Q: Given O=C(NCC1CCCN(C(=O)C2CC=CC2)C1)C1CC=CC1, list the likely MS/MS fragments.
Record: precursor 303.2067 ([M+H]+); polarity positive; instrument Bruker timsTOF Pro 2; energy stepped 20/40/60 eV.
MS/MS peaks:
65.039   5
67.054   32
95.049   5
96.081   11
98.097   53
108.081   5
115.123   18
191.154   24
192.139   28
209.165   100
285.196   2
303.207   78
CCS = 175.6
